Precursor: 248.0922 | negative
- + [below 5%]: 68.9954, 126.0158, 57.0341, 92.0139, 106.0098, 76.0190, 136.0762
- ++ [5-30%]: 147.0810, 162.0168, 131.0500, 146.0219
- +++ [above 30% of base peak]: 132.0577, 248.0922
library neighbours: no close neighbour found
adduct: [M-H]-
candidate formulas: C8H16ClN5O2 (+0.9 ppm), C7H16N5O3P (+1.6 ppm), C13H15NO4 (-2.5 ppm), C8H15F4NO3 (+2.7 ppm), C14H16FNS (+2.9 ppm); 6 CHNOPSFCl formulas within 5 ppm
formula: C13H15NO4
smiles: COc1ccc(C2C(C(=O)O)CC(=O)N2C)cc1
instrument: Orbitrap ID-X
collision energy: NCE 20/30/60 merged
